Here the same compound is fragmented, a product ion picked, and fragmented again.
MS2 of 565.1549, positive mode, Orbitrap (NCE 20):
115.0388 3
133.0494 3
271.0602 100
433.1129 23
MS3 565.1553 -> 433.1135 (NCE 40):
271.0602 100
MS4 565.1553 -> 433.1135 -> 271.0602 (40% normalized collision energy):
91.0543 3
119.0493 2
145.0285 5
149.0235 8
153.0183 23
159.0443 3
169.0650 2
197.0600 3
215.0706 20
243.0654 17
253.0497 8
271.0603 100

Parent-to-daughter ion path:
C26H29O14+ -(C5H8O4)-> C21H21O10+ -(C6H10O5)-> C15H11O5+
ADDUCT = [M+H]+
FORMULA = C26H28O14
NAME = Ambocin
SMILES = O=c1c(-c2ccc(O)cc2)coc2cc(OC3OC(COC4OCC(O)(CO)C4O)C(O)C(O)C3O)cc(O)c12
MAIN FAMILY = Fabaceae
